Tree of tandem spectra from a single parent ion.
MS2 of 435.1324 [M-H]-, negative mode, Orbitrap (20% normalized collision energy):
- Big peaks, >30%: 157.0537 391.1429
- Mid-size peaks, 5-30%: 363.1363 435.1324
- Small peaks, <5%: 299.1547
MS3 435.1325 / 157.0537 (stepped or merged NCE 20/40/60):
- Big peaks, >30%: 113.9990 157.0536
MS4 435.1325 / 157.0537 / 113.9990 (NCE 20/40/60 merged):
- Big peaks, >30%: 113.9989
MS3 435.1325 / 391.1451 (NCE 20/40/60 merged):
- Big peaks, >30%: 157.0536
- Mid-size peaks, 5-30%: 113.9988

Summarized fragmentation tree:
C22H20ClN6O2-, minus C15H10N4O2 gives C7H10ClN2-, minus C3H7 gives C4H3ClN2-
C22H20ClN6O2-, minus CO2 gives C21H20ClN6-
State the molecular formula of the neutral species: C22H21ClN6O2. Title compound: Losartan carboxylic acid. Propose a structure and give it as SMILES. CCCCc1nc(Cl)c(C(=O)O)n1Cc1ccc(-c2ccccc2-c2nn[nH]n2)cc1.
